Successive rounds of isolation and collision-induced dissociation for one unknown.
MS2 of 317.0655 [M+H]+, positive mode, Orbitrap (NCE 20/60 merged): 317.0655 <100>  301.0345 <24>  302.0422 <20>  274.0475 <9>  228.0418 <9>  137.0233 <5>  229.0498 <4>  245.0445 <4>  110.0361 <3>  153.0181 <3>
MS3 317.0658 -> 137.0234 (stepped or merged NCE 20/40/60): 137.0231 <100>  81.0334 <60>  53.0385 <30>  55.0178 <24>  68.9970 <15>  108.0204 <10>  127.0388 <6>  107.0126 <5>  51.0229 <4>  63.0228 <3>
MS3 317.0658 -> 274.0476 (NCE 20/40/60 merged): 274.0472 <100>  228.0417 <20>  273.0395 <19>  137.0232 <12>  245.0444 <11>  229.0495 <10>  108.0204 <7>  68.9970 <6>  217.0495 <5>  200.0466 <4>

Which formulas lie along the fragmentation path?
C16H13O7+ -(C2H3O)-> C14H10O6+
Question: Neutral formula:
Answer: C16H12O7
Question: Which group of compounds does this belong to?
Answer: Phenylpropanoids and polyketides / Flavonoids
Question: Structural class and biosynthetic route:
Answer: Shikimates and Phenylpropanoids / Flavonoids
Question: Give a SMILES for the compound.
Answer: COc1cc(O)cc2oc(-c3ccc(O)c(O)c3)c(O)c(=O)c12
Question: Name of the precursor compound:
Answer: Azaleatin
